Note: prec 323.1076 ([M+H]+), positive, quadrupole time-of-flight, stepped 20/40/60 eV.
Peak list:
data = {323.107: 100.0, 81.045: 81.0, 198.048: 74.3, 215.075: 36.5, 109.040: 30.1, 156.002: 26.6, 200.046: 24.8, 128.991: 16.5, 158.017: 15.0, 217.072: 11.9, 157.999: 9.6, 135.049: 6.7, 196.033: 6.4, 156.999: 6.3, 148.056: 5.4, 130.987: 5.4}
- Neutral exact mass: 322.0997
- Looking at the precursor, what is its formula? C15H17ClFN4O+
- What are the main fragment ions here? 215.075 C10H13ClFN2+; 198.048 C10H10ClFN+; 156.002 C7H4ClFN+; 109.040 C5H5N2O+; 81.045 C4H5N2+
- Interpret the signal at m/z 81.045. C4H5N2+
- Mass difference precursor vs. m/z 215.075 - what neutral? C5H4N2O
- Top-ranked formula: C15H16ClFN4O
- What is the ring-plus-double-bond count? 9
- Identify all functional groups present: amide, aniline nitrogen, benzene ring, pyrrolidine, pyrazole, aryl fluoride, aryl chloride
- Write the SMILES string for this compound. O=C(Cc1ccn[nH]1)NC1CCN(c2ccc(F)c(Cl)c2)C1
